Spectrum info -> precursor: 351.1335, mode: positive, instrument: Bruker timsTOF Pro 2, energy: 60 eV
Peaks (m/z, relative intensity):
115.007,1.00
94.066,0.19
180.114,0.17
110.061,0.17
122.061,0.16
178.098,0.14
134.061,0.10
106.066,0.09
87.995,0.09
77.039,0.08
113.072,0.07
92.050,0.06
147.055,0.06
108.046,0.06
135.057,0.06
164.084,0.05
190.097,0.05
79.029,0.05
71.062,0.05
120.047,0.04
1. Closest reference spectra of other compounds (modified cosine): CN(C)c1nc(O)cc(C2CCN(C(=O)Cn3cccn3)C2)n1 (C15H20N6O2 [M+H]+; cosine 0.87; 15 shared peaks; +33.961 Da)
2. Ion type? [M+H]+
3. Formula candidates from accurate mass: C15H19ClN6O2 (+1.2 ppm), C10H24FN2O8P (+2.3 ppm), C18H17F3N2O2 (+5.7 ppm), C10H25ClFN4O4P (-6.8 ppm); 86 CHNOPSFCl formulas within 10 ppm
4. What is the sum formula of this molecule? C15H19ClN6O2
5. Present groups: amide; pyrrolidine; pyrazole; pyrimidine; aryl chloride
6. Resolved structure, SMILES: CN(C)c1nc(O)cc(C2CCN(C(=O)Cn3cc(Cl)cn3)C2)n1
7. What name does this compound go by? 2-(4-chloro-1H-pyrazol-1-yl)-1-{3-[2-(dimethylamino)-6-hydroxypyrimidin-4-yl]pyrrolidin-1-yl}ethan-1-one
